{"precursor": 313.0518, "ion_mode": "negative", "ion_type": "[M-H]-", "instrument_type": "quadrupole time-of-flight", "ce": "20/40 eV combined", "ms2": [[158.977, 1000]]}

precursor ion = C14H15Cl2N2O2-
formula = C14H16Cl2N2O2
smiles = CCN1CC(NC(=O)Cc2ccc(Cl)c(Cl)c2)CC1=O
